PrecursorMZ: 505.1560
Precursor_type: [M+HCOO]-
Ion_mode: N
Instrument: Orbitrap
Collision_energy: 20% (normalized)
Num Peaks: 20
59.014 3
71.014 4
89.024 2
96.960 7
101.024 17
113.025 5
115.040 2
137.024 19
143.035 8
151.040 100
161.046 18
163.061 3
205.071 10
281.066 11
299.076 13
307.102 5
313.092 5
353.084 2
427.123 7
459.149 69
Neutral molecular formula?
C20H28O12
What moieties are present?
ester; alcohol; methoxy; glycoside; benzene ring
Best-matching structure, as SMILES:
OC1C(O)C(CO)OC(Oc2ccccc2C(=O)OC)C1OC1OC(C)C(O)C(O)C1O
